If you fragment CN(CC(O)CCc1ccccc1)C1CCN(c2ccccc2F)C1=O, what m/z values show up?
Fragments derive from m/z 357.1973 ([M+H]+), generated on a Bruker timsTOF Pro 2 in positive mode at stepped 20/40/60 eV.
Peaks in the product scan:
peak 357.198 1.00 C21H26FN2O2+
peak 339.187 0.71 C21H24FN2O+
peak 91.054 0.55 C7H7+
peak 124.056 0.39 C7H7FN+
peak 131.086 0.36 C10H11+
peak 206.155 0.25
peak 70.065 0.21 C4H8N+
peak 188.144 0.13
peak 221.109 0.13 C12H14FN2O+
peak 209.109 0.12 C11H14FN2O+
peak 105.070 0.12 C8H9+
peak 122.040 0.11 C7H5FN+
CCS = 185.8
